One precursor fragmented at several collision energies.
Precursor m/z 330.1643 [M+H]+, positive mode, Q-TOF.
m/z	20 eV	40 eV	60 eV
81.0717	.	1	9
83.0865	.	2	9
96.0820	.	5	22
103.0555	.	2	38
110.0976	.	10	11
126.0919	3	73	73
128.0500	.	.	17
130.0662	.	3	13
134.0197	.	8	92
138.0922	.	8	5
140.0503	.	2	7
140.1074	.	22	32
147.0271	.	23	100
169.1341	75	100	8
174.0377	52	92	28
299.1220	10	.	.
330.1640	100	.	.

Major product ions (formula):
299.1220 C17H19N2OS+, 174.0377 C10H8NS+, 169.1341 C9H17N2O+, 140.1074 C8H14NO+, 126.0919 C7H12NO+, 110.0976 C7H12N+, 96.0820 C6H10N+
Formula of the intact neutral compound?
C18H23N3OS
Translate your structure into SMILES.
CNC(=O)CC1CCN(Cc2ncc(-c3ccccc3)s2)CC1
